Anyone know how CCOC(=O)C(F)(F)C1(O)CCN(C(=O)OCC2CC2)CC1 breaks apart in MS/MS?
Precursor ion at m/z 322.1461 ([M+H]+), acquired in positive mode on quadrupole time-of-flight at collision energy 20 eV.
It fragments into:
Large (over 30%): 322.1464 [C14H22F2NO5+] / 250.0896 [C10H14F2NO4+] / 224.1101 [C9H16F2NO3+] / 206.0995 [C9H14F2NO2+]. Medium (5 to 30%): 278.1577 [C13H22F2NO3+] / 260.1462 [C13H20F2NO2+] / 178.0678 [C7H10F2NO2+] / 140.0512.
